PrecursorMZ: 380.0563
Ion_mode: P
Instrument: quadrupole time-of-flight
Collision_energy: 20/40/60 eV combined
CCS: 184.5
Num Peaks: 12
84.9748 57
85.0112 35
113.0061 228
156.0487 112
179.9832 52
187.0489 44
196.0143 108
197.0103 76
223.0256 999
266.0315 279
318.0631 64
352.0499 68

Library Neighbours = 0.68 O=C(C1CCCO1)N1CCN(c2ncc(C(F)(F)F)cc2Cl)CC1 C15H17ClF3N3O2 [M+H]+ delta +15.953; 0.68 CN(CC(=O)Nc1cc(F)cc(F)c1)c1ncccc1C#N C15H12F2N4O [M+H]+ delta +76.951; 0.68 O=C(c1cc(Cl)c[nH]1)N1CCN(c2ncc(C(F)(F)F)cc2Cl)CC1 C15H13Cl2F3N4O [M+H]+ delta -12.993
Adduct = [M+H]+
Neutral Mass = 379.0481
Candidate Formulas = C13H13ClF3N5OS (+2.3 ppm), C11H19ClFNO8S (-3.6 ppm), C12H8F2N9O2P (-4.3 ppm), C14H16F2NO5PS (+9.3 ppm), C11H13F4NO9 (-9.6 ppm); 161 CHNOPSFCl formulas within 10 ppm
Formula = C13H13ClF3N5OS
Smiles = c1c(C(F)(F)F)cnc(NCCNC(=O)c2snnc2CC)c1Cl
Name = N-(2-{[3-chloro-5-(trifluoromethyl)pyridin-2-yl]amino}ethyl)-4-ethyl-1,2,3-thiadiazole-5-carboxamide
